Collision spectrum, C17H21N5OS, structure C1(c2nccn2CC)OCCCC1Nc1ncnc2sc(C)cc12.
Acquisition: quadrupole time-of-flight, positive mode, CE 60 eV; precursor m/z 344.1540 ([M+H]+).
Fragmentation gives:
151.087(1.00)(C8H11N2O+) 123.056(0.47)(C6H7N2O+) 110.084(0.14)(C6H10N2+) 109.076(0.18)(C6H9N2+) 97.076(0.20)(C5H9N2+) 82.053(0.24)(C4H6N2+) 81.045(0.17)(C4H5N2+) 69.045(0.15)(C3H5N2+)
Ion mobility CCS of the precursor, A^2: 181.8
